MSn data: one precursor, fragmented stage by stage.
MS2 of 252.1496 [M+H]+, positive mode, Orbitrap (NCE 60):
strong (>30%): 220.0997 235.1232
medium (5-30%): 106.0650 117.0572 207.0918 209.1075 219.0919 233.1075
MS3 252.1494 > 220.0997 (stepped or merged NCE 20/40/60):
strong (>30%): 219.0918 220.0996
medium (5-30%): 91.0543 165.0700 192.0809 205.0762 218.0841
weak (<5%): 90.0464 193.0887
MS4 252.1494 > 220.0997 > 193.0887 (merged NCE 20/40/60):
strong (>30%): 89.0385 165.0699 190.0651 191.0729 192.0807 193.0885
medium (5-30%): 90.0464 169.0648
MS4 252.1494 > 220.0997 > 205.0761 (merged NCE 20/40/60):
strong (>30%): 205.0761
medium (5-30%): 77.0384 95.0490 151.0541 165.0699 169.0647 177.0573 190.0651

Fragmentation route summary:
C16H18N3+ -(CH6N)-> C15H12N2+ -(CHN)-> C14H11N+
C16H18N3+ -(CH6N)-> C15H12N2+ -(CH3)-> C14H9N2+
formula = C16H17N3
smiles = Cc1cccc2nc(C(C)N)n(-c3ccccc3)c12
name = (R)-1-(7-METHYL-1-PHENYL-1H-BENZO[D]IMIDAZOL-2-YL)ETHANAMINE
